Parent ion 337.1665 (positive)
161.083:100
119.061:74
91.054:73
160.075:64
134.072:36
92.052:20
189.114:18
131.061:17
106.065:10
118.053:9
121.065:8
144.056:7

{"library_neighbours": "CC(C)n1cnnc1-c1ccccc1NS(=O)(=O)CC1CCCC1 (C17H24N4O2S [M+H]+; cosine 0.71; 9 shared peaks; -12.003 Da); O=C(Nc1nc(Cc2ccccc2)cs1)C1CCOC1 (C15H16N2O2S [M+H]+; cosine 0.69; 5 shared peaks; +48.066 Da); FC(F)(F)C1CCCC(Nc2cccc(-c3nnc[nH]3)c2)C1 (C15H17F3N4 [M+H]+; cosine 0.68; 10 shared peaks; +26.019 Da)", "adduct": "[M+H]+", "neutral_mass": "336.1586", "formula": "C19H20N4O2", "fragments": "189.114 C10H13N4+; 161.083 C8H9N4+; 106.065 C7H8N+; 92.052 C6H6N+; 91.054 C7H7+", "diagnostic_ions": "91.054 = benzyl/tropylium", "smiles": "CCn1cnnc1-c1ccccc1NC(=O)Cc1ccccc1OC", "instrument": "Bruker timsTOF Pro 2", "collision_energy": "60 eV", "ccs": "175.1"}
